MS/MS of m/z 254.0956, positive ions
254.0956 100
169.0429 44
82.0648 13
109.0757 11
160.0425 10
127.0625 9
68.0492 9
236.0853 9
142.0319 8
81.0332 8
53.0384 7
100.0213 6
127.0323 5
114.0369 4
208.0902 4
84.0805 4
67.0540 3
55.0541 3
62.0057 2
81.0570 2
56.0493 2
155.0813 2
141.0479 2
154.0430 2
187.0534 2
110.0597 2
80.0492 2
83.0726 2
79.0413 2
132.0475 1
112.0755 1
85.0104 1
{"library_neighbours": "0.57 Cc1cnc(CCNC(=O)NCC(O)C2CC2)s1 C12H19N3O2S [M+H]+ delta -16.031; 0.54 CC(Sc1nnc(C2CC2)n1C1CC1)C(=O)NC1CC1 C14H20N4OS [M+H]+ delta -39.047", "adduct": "[M+H]+", "candidate_formulas": "C11H15N3O2S (-0.7 ppm), C9H17FNO4P (+1.6 ppm), C9H9F2N7 (-1.7 ppm), C11H12F5N (-2.6 ppm), C19H11N (-3.3 ppm); 8 CHNOPSFCl formulas within 5 ppm", "formula": "C11H15N3O2S", "neutral_losses": "H2O (water) to 236.0853", "smiles": "O=C(O)C1CCCN(c2nc(C3CC3)ns2)C1", "instrument": "Orbitrap ID-X", "collision_energy": "merged NCE 20/45/60"}
